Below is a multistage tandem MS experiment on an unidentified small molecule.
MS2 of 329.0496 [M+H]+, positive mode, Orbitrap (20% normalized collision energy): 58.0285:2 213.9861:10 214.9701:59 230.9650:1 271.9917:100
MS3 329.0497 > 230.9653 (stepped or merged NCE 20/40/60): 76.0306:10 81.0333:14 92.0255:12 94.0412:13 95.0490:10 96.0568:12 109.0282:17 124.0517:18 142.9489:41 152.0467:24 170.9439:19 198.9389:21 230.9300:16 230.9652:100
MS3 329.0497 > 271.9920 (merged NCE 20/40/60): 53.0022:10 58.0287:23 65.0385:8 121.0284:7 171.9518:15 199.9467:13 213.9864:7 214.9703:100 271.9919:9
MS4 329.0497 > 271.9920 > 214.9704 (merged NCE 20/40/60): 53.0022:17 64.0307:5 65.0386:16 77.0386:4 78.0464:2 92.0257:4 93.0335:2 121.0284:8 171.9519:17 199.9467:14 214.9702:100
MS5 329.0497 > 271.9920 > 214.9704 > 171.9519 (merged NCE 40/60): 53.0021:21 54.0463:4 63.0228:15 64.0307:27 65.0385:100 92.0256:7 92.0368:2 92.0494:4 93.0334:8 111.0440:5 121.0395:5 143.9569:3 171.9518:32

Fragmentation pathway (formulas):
C13H18BrN2O3+ -(C3H7N)-> C10H11BrNO3+ -(C2H3NO)-> C8H8BrO2+ -(C2H3O)-> C6H5BrO+
Question: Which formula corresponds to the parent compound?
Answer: C13H17BrN2O3
Question: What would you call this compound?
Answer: 2-{2-bromo-4-[(cyclopropylamino)methyl]-6-methoxyphenoxy}acetamide
Question: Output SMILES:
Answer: COc1cc(CNC2CC2)cc(Br)c1OCC(N)=O
